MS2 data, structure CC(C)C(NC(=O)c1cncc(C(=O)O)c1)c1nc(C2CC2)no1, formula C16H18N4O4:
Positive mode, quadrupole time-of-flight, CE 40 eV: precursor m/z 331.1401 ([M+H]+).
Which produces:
tall [> 30 %] | 150.0193 [C7H4NO3+] 221.0930 [C11H13N2O3+] 122.0244 [C6H4NO2+] 152.0350 [C7H6NO3+]
medium [5–30 %] | 178.0379 179.0458 [C8H7N2O3+] 123.0321 178.0510 94.0297 [C5H4NO+] 124.0398 [C6H6NO2+]
short [≤ 5 %] | 149.0719 [C8H9N2O+] 167.0458 [C7H7N2O3+] 204.0641 [C11H10NO3+] 104.0142 [C6H2NO+] 150.0795 [C8H10N2O+] 194.0819 203.0823 [C11H11N2O2+]
CCS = 189.9
